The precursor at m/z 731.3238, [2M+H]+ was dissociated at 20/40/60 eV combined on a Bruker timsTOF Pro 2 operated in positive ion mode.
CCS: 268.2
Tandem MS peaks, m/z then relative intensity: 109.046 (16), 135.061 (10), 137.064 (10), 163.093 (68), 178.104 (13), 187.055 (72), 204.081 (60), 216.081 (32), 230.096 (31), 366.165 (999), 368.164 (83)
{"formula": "C18H24FN3O2S", "smiles": "CC(C)Cn1cnc(S(=O)(=O)N2CC(c3ccc(F)cc3)CC2C)c1"}
